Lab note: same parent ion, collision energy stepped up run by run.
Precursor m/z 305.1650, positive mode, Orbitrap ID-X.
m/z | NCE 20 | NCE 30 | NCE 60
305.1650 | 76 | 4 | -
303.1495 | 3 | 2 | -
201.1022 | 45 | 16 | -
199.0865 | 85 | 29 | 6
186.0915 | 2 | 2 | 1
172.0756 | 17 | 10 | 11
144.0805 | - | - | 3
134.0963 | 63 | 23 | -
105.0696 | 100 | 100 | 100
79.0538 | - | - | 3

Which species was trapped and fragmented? [M+H]+. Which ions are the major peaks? 201.1022 C12H13N2O+; 199.0865 C12H11N2O+; 172.0756 C11H10NO+; 134.0963 C9H12N+; 105.0696 C8H9+. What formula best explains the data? C20H20N2O. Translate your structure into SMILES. Cc1ccc(CN2CCc3[nH]c4ccccc4c(=O)c3C2)cc1.
